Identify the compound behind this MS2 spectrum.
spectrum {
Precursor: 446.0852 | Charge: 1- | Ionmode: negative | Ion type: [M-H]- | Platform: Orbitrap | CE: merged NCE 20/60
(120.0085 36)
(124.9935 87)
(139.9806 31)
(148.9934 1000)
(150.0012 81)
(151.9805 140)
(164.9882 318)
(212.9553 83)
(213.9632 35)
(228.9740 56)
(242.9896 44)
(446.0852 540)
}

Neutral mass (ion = [M-H]-): 446.0852 + 1.0073 = 447.0925 Da.
Within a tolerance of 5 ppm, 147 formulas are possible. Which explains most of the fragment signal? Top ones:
C12H23ClFN7O4S2 -0.2 ppm, 100%
C11H23FN7O5PS2 +0.2 ppm, 100%
C14H20F3N3O8S +0.3 ppm, 100%
C20H21N3O5S2 +0.5 ppm, 100%
Equal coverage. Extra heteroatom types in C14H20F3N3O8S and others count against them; C20H21N3O5S2 stands (+0.5 ppm, RDBE 12).
Proposed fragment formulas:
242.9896 C8H7N2O3S2-, loss of C12H13NO2
228.9740 C7H5N2O3S2-, loss of C13H15NO2
213.9632 C7H4NO3S2-, loss of C13H16N2O2
212.9553 C7H3NO3S2-, loss of C13H17N2O2
150.0012 C7H4NOS-, loss of C13H16N2O4S
148.9934 C7H3NOS-, loss of C13H17N2O4S
Final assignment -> N-(3-methoxyphenyl)-1-[(2-oxo-2,3-dihydro-1,3-benzothiazol-6-yl)sulfonyl]piperidine-4-carboxamide, C20H21N3O5S2, COc1cccc(NC(=O)C2CCN(S(=O)(=O)c3ccc4[nH]c(=O)sc4c3)CC2)c1
